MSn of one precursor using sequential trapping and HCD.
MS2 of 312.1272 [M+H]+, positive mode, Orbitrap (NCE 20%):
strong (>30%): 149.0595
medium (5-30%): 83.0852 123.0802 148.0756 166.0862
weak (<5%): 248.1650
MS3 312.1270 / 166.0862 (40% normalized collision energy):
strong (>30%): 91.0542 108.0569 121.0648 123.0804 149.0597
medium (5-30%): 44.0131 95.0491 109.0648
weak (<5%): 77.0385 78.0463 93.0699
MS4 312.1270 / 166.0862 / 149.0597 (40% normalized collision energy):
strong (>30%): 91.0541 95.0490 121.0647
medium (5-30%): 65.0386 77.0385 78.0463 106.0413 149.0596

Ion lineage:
C15H22NO4S+, minus C6H10O2S gives C9H12NO2+, minus H3N gives C9H9O2+
{"formula": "C15H21NO4S", "smiles": "COc1ccc(C(=O)NS(=O)(=O)C2CCCCC2)c(C)c1"}
